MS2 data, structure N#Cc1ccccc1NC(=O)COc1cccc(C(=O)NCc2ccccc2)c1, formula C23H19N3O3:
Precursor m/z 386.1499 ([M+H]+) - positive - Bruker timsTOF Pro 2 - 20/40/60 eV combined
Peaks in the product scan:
| m/z | rel. int. | ion |
|---|---|---|
| 91.0549 | 100 | C7H7+ |
| 121.0292 | 5 | C7H5O2+ |
| 205.0766 | 3 | C14H9N2+ |
| 223.0845 | 5 | C14H11N2O+ |
| 279.0767 | 48 | C16H11N2O3+ |
| 369.1228 | 7 | C23H17N2O3+ |
| 386.1501 | 23 | C23H20N3O3+ |
Ion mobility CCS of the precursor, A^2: 196.4
